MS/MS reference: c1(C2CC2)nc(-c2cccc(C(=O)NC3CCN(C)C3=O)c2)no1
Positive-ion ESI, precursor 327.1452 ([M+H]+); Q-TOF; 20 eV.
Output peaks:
major:
213.0664 / 309.1349 / 327.1452
moderate:
98.0605 / 281.1403
CCS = 185.2
